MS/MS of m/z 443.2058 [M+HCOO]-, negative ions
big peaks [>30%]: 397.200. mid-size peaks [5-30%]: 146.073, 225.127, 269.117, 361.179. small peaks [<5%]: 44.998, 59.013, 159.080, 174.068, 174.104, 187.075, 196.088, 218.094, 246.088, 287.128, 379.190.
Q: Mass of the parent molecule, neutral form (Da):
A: 398.2093
Q: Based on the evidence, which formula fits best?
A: C24H30O5
Q: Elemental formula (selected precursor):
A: C25H31O7-
Q: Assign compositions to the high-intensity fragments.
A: 397.200 C24H29O5-, 361.179 C24H25O3-, 269.117 C17H17O3-, 225.127 C16H17O-, 146.073 C10H10O-
Q: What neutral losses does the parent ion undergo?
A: CH2O2 (formic acid from the adduct) to 397.200
Q: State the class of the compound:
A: Fatty Acyls / Fatty alcohols
Q: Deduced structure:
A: CC#CCC(C)C(O)C=CC1C(O)CC2Oc3c(CCCC(=O)O)cccc3C21
Q: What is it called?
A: beraprost
Q: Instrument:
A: Orbitrap ID-X
Q: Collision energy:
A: stepped or merged NCE 15/20/60
